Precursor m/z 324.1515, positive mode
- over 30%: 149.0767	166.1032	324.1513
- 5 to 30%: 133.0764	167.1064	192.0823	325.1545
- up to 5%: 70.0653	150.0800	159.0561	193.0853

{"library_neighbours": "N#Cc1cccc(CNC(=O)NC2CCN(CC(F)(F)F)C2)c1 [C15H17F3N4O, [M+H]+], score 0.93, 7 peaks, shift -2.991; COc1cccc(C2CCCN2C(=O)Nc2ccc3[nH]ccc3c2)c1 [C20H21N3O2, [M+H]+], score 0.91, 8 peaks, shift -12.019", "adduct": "[M+H]+", "neutral_mass": "323.1434", "candidate_formulas": "C19H18FN3O (+2.6 ppm), C19H21N3S (-4.3 ppm), C13H23ClFN3O3 (+9.4 ppm); 37 CHNOPSFCl formulas within 10 ppm", "formula": "C19H18FN3O", "fragments": "192.0823 C11H11FNO+, 166.1032 C10H13FN+, 149.0767 C10H10F+", "smiles": "O=C(Nc1ccc2[nH]ccc2c1)N1CCCC1c1ccc(F)cc1", "name": "2-(4-fluorophenyl)-N-(1H-indol-5-yl)pyrrolidine-1-carboxamide", "instrument": "Bruker timsTOF Pro 2", "collision_energy": "20 eV", "ccs": "177.4"}
